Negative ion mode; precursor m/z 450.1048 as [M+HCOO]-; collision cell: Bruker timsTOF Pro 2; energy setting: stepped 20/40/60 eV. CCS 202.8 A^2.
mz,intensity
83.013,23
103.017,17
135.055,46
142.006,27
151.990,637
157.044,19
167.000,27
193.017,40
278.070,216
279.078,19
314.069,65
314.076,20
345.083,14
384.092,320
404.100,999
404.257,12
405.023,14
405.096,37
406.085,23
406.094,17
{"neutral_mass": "405.1067", "precursor_ion": "C18H20ClF3N3O5-", "fragments": "404.100 C17H18ClF3N3O3-; 384.092 C17H17ClF2N3O3-; 278.070 C13H13ClN3O2-; 193.017 C9H6ClN2O-; 151.990 C7H3ClNO-", "neutral_losses": "CH2O2 (formic acid from the adduct) to 404.100", "formula": "C17H19ClF3N3O3", "rdbe": "8", "groups": "amide; alcohol; aniline nitrogen; benzene ring; piperidine; trifluoromethyl; aryl chloride", "name": "1-(5-chloro-1,2-benzoxazol-3-yl)-N-(4,4,4-trifluoro-1-hydroxybutan-2-yl)piperidine-4-carboxamide", "smiles": "O=C(NC(CO)CC(F)(F)F)C1CCN(c2noc3ccc(Cl)cc23)CC1"}
